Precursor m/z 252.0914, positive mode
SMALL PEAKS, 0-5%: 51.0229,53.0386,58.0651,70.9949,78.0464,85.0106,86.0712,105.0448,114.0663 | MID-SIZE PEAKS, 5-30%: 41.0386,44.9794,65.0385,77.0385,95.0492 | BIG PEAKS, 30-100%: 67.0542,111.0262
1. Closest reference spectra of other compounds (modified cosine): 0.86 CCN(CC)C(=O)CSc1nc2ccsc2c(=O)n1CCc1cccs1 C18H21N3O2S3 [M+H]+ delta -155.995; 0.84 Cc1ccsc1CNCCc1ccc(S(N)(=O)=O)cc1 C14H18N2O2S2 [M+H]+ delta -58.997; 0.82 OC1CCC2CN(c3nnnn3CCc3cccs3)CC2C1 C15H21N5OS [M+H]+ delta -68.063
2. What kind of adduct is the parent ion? [M+H]+
3. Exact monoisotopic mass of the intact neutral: 251.0841
4. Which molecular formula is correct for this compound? C10H13N5OS
5. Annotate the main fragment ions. 111.0262 C6H7S+; 41.0386 C3H5+
6. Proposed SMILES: N(C)(C(=O)Cn1cnnn1)C(C)c1cccs1
7. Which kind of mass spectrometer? Orbitrap ID-X, MSn scans merged into one pseudo-MS2
8. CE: NCE 15/20/40/60 merged
